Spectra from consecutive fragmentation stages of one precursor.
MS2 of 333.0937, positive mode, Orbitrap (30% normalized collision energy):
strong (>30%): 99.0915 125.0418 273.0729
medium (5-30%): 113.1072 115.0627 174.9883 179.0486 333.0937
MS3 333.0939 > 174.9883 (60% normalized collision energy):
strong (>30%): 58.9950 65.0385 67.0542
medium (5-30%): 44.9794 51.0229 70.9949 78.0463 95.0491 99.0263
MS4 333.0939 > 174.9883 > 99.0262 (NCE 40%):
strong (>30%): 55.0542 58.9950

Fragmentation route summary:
C13H21N2O4S2+ -(C7H14N2O2)-> C6H7O2S2+ -(CO2S)-> C5H7S+
- Which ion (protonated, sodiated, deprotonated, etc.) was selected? [M+H]+
- Empirical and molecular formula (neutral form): C13H20N2O4S2
- Enter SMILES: Cc1cc(C)c(S(=O)(=O)N2CCN(CCC(=O)O)CC2)s1
